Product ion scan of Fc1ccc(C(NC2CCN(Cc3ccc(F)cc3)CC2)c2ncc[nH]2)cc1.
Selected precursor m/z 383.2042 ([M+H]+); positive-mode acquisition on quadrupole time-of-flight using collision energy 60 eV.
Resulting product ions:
'109.045': 100
'121.046': 8
'128.050': 7
'148.056': 39
'174.060': 25
'175.067': 77
Ion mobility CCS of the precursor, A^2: 189.0
